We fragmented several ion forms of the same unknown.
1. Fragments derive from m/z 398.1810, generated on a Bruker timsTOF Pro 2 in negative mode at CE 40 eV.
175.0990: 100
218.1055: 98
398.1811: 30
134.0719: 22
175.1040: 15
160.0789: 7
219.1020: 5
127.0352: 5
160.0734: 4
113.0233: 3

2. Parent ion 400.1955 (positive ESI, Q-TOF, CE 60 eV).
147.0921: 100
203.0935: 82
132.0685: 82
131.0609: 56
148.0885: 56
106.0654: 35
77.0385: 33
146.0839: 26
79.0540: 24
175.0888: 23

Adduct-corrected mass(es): 399.1883 from 398.1810 as [M-H]-, 399.1882 from 400.1955 as [M+H]+.
Deduce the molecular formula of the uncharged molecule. C21H23F2N5O. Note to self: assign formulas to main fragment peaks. from the [M-H]- precursor, 218.1055 C10H12N5O-, 175.0990 C9H11N4-, 134.0719 C7H8N3-, 127.0352 C7H5F2-. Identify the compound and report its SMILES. c1(F)ccc(F)c(CC2CCCN2C(=O)c2cc(-c3c(C)nn(C)c3C)n[nH]2)c1.
